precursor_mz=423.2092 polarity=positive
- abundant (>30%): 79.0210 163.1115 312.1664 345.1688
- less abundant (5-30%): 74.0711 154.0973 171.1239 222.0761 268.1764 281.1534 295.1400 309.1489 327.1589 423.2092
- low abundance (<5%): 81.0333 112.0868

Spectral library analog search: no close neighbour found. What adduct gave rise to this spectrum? [M+H]+. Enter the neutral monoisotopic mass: 422.2026. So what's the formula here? C17H26N8O5. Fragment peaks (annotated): 345.1688 C16H21N6O3+. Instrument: Orbitrap ID-X. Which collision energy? NCE 20.
